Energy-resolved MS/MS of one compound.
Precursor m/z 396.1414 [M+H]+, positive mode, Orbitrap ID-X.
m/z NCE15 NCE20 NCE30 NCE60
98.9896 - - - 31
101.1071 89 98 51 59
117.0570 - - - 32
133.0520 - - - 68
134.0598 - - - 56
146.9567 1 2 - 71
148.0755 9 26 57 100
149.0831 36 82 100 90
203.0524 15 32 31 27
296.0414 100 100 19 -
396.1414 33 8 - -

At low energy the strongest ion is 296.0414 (C13H14NO3S2+), but at high energy 148.0755 (C9H10NO+) outgrows it.
Peak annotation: 296.0414 C13H14NO3S2+; 149.0831 C9H11NO+; 148.0755 C9H10NO+; 146.9567 C4H3O2S2+; 134.0598 C8H8NO+; 133.0520 C8H7NO+; 117.0570 C8H7N+; 101.1071 C5H13N2+
Composition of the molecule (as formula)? C18H25N3O3S2
Proposed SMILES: COc1ccc(C(CNS(=O)(=O)c2cccs2)N2CCN(C)CC2)cc1
